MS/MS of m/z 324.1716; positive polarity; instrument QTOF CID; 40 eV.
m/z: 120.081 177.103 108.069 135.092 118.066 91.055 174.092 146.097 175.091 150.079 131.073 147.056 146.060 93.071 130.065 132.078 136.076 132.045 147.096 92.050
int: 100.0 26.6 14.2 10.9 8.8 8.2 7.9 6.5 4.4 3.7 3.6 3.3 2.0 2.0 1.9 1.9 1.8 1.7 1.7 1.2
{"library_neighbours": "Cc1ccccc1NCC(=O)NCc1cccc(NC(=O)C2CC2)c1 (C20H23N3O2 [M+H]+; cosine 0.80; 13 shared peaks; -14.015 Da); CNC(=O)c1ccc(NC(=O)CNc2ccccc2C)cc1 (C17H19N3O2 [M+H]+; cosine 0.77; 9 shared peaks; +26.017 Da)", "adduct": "[M+H]+", "neutral_mass": "323.1634", "candidate_formulas": "C18H26ClNO2 (-2.7 ppm), C19H21N3O2 (+2.9 ppm), C16H25ClF3N (+4.8 ppm); 28 CHNOPSFCl formulas within 10 ppm", "formula": "C19H21N3O2", "fragments": "177.103 C10H13N2O+, 135.092 C8H11N2+, 120.081 C8H10N+, 118.066 C8H8N+, 108.069 C6H8N2+", "smiles": "CC(=O)Nc1cccc(NC2CCN(c3ccc(C)cc3)C2=O)c1"}
